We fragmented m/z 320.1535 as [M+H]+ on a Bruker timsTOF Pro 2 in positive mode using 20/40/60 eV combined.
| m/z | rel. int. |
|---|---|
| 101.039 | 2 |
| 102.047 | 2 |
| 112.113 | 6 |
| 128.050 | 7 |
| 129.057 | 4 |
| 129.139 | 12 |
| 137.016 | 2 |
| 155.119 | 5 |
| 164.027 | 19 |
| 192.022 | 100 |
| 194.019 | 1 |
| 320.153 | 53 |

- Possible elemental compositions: C7H23ClFN9S (-2.3 ppm), C17H22ClN3O (+3.4 ppm), C12H22FN5O2S (-5.0 ppm), C10H16F3N9 (-5.8 ppm), C14H22FNO6 (+9.7 ppm); 33 CHNOPSFCl formulas within 10 ppm
- Which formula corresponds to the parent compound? C17H22ClN3O
- What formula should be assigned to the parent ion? C17H23ClN3O+
- Assign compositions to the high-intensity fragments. 192.022 C10H7ClNO+, 164.027 C9H7ClN+, 155.119 C8H15N2O+, 129.139 C7H17N2+, 129.057 C9H7N+, 128.050 C9H6N+, 112.113 C7H14N+
- Identify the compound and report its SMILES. C1CCNCC1(C)CNC(=O)c1c(C)[nH]c2ccc(Cl)cc12
